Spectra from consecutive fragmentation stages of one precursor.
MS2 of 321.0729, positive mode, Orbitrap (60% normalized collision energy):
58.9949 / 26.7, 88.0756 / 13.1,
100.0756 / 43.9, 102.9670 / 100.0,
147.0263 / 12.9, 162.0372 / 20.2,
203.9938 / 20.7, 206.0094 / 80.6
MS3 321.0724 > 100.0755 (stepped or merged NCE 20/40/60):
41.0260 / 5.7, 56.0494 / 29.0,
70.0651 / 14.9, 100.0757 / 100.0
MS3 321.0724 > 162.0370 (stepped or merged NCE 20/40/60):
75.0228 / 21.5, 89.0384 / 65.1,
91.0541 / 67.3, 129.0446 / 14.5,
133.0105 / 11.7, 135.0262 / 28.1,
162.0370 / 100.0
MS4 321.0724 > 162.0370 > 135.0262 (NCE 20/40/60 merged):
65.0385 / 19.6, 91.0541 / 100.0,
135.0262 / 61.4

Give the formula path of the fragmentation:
C15H17N2O2S2+ -(C10H7NOS2)-> C5H10NO+
C15H17N2O2S2+ -(C6H9NO2S)-> C9H8NS+ -(CHN)-> C8H7S+
What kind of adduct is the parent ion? [M+H]+
Neutral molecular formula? C15H16N2O2S2
Resolved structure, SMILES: O=C(CSc1nc(-c2ccccc2)cs1)N1CCOCC1
